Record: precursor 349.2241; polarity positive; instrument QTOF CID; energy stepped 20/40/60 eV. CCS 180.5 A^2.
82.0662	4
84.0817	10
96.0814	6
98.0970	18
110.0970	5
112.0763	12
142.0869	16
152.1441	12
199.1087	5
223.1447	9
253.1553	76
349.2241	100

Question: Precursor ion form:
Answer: [M+H]+
Question: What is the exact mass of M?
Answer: 348.2161
Question: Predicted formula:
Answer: C18H28N4O3
Question: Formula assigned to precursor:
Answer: C18H29N4O3+
Question: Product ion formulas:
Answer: 253.1553 C13H21N2O3+; 223.1447 C12H19N2O2+; 152.1441 C10H18N+; 142.0869 C7H12NO2+; 112.0763 C6H10NO+; 98.0970 C6H12N+; 96.0814 C6H10N+; 84.0817 C5H10N+
Question: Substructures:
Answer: carboxylic acid; lactam; tertiary amine; piperidine; pyrazole
Question: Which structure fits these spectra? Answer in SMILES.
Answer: Cc1cc(C)n(C2CCCN(C3CCCCN(CC(=O)O)C3=O)C2)n1
